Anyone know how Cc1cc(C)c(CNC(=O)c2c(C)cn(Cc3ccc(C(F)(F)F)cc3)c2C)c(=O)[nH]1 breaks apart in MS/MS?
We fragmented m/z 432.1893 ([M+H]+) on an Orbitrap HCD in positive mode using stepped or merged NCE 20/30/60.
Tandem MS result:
432.1890[0.03] C23H25F3N3O2+;
280.0947[0.77] C15H13F3NO+;
254.1152[0.03] C14H15F3N+;
191.0669[0.02];
179.0815[0.08] C9H11N2O2+;
159.0418[1.00] C8H6F3+;
136.0755[0.57] C8H10NO+;
135.0803[0.03];
124.0755[0.04] C7H10NO+;
120.0445[0.02] C7H6NO+;
119.0854[0.07];
108.0808[0.03] C7H10N+;
107.0856[0.03]
